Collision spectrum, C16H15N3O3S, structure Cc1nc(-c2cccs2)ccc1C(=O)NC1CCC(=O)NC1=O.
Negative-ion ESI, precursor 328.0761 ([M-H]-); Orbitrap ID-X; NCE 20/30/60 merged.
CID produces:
(41.9981, 25%) = CNO-, (82.0293, 16%) = C4H4NO-, (110.0244, 5%) = C5H4NO2-, (128.0349, 11%), (153.0301, 3%) = C6H5N2O3-, (174.0376, 9%) = C10H8NS-, (217.0436, 10%) = C11H9N2OS-, (227.0278, 5%) = C12H7N2OS-, (257.0750, 12%) = C14H13N2OS-, (285.0700, 3%) = C15H13N2O2S-, (310.0654, 16%) = C16H12N3O2S-, (328.0762, 100%) = C16H14N3O3S-.
